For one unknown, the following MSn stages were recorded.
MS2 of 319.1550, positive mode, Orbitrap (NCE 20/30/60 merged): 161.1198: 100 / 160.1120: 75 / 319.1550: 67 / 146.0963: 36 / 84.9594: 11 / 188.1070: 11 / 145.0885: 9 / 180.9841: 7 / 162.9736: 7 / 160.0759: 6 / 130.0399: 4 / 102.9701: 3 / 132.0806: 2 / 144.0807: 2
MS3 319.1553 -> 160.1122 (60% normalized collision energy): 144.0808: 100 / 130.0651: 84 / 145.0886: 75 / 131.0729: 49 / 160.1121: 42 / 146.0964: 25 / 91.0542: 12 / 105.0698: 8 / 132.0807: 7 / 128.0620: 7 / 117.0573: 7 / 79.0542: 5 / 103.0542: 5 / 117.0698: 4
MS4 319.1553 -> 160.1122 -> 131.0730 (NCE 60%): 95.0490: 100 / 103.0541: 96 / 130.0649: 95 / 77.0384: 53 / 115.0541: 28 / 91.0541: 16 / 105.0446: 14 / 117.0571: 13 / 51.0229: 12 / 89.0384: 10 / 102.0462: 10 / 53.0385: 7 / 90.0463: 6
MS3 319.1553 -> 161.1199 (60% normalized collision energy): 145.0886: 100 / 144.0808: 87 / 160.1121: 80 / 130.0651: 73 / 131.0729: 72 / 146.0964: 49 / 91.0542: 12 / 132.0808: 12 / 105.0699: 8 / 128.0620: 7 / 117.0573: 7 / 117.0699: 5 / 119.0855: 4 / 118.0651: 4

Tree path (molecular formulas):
C19H19N4O+ -(C8H5N3O)-> C11H14N+ -(C2H5)-> C9H9N+
C19H19N4O+ -(C8H4N3O)-> C11H15N+
Question: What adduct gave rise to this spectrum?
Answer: [M+H]+
Question: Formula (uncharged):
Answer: C19H18N4O
Question: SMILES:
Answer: Cc1cc(C)c2c(c1)CCCN2C(=O)c1nnc2ccccc2n1
